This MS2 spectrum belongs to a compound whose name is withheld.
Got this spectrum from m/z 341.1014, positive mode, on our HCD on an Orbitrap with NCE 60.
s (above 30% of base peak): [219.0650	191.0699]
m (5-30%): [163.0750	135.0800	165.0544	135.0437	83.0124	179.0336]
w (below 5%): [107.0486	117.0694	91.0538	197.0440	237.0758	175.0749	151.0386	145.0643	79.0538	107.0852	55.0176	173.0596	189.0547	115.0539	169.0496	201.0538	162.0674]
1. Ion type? [M+H]+
2. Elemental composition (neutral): C19H16O6
3. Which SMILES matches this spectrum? c1(Cc2ccc3c(c2)OCO3)coc2c(C)c(O)c(C)c(O)c2c1=O
4. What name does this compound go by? Methylophiopogonone A
